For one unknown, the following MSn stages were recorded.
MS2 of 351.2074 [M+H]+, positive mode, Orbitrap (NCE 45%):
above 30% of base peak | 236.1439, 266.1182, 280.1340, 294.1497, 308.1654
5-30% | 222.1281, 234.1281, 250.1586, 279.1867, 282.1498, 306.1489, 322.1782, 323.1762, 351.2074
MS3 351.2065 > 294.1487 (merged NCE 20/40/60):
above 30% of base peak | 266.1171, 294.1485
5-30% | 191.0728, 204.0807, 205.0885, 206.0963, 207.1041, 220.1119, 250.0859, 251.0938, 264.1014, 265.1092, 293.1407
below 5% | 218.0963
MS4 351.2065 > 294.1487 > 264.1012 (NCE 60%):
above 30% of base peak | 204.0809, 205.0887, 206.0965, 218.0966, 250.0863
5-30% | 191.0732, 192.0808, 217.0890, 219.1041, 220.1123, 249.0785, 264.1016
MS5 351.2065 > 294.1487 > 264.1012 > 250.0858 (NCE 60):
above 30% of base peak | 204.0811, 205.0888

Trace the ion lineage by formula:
C22H27N2O2+ -(C3H7N)-> C19H20NO2+ -(C2H6)-> C17H14NO2+ -(CH2)-> C16H12NO2+
Formula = C22H26N2O2
Class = Alkaloids and derivatives / Eburnan-type alkaloids
Np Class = Alkaloids; Tryptophan alkaloids
Name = vinpocetine
Smiles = C12c3c4c5ccccc5n3C(C(=O)OCC)=CC1(CC)CCCN2CC4
Reported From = Catharanthus roseus
